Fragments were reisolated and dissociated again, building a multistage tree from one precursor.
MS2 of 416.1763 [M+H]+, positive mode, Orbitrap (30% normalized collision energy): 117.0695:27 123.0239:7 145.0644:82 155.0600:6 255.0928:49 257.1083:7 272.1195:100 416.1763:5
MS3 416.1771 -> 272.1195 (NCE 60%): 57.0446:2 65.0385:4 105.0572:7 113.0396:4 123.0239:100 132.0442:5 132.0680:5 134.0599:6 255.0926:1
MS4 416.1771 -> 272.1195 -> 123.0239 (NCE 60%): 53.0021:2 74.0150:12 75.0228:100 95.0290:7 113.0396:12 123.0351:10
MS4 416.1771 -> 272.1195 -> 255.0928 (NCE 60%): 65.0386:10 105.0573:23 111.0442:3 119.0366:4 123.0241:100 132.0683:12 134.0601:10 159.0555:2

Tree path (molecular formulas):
C25H23FN3O2+ -(C10H8O)-> C15H15FN3O+ -(C8H11N3)-> C7H4FO+
C25H23FN3O2+ -(C10H8O)-> C15H15FN3O+ -(H3N)-> C15H12FN2O+
Which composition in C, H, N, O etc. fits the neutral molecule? C25H22FN3O2. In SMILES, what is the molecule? CC(=NNC(=O)C1CC1c1ccccc1)c1cccc(NC(=O)c2ccccc2F)c1. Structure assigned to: 2-fluoro-N-(3-{N-[(2-phenylcyclopropyl)carbonyl]ethanehydrazonoyl}phenyl)benzamide.
